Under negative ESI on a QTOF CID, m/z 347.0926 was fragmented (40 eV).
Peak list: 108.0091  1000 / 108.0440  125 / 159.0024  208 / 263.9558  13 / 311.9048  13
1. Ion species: [M-H]-
2. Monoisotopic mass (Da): 348.0989
3. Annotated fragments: 108.0440 C6H6NO-, 108.0091 C5H2NO2-
4. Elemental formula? C16H17ClN4O3
5. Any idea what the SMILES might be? O=C(Cn1ccc(=O)[nH]c1=O)N1CCN(c2cccc(Cl)c2)CC1
6. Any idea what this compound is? 1-{2-[4-(3-chlorophenyl)piperazin-1-yl]-2-oxoethyl}-1,2,3,4-tetrahydropyrimidine-2,4-dione
